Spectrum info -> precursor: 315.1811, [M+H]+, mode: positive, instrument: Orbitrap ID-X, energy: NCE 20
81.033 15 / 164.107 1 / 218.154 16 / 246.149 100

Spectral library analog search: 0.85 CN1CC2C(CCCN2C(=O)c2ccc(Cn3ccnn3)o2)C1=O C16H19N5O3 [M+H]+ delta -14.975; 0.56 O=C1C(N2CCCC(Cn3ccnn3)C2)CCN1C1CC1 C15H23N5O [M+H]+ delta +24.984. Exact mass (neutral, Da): 314.1743. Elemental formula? C17H22N4O2. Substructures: amide; piperidine; furan. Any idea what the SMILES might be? O=C(c1ccc(Cn2ccnn2)o1)N1CCC2(CCCC2)CC1.
